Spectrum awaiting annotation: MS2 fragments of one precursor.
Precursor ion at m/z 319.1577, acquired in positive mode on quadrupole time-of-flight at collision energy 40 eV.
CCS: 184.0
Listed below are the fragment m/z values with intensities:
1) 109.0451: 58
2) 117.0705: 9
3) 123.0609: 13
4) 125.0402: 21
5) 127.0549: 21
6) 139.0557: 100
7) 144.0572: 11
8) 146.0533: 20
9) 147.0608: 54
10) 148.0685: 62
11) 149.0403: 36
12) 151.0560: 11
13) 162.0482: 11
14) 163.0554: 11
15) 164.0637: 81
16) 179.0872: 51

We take [M+H]+, so the intact neutral weighs 319.1577 - 1.0073 = 318.1504 Da.
formula_candidates=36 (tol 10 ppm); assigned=C16H19FN4O2; error=+3.8 ppm; rdbe=9
Formulas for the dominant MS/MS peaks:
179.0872 C11H12FO+, loss of C5H8N4O
149.0403 C9H6FO+, loss of C7H14N4O
148.0685 C10H9F+, loss of C6H11N4O2
147.0608 C10H8F+, loss of C6H12N4O2
139.0557 C8H8FO+, loss of C8H12N4O
127.0549 C7H8FO+, loss of C9H12N4O
109.0451 C7H6F+, loss of C9H14N4O2; fluorobenzyl
Give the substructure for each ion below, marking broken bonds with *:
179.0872 *C1CC(c2ccc(OC)c(F)c2)C1
148.0685 *c1ccc(C2CC(*)C2)cc1F
147.0608 *c1ccc(C2CC(*)C2)cc1F
139.0557 *C(*)c1ccc(OC)c(F)c1
Structure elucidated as CCn1cc(C(=O)NC2CC(c3ccc(OC)c(F)c3)C2)nn1; its formula is C16H19FN4O2.
